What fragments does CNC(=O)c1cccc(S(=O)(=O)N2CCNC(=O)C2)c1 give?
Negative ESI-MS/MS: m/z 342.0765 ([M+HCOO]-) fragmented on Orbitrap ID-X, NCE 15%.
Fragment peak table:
Peak m/z  Relative intensity  ion
44.9977  0.148
198.0224  0.565  C8H8NO3S-
296.0704  1.000  C12H14N3O4S-
